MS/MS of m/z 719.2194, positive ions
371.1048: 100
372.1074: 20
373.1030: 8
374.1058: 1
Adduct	[2M+Na]+
Formula	C17H20N2O4S
Instrument	Bruker timsTOF Pro 2
Collision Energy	40 eV
Ccs	253.3
